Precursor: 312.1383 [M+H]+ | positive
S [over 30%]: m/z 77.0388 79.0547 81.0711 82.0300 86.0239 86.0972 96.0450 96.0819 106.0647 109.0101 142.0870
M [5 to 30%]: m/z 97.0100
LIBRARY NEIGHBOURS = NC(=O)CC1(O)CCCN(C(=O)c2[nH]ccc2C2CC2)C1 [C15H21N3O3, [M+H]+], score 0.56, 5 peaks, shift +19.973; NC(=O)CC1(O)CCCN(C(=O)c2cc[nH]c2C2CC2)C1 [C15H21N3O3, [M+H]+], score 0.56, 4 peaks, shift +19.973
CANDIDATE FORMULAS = C11H22FN3O4S (-1.5 ppm), C14H21N3O3S (+2.1 ppm), C11H19F6NO2 (-3.1 ppm); 34 CHNOPSFCl formulas within 10 ppm
FORMULA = C14H21N3O3S
PRECURSOR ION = C14H22N3O3S+
FRAGMENTS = 142.0870 C7H12NO2+; 106.0647 C7H8N+; 96.0819 C6H10N+; 96.0450 C5H6NO+; 86.0972 C5H12N+; 86.0239 C3H4NO2+; 79.0547 C6H7+; 77.0388 C6H5+
RDBE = 6
GROUPS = amide, alcohol, urea, pyrrolidine, thiophene
SMILES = CCC1CN(C(=O)CC(NC(N)=O)c2cccs2)CC1O
INSTRUMENT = Bruker timsTOF Pro 2
COLLISION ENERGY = 60 eV
CCS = 174.9
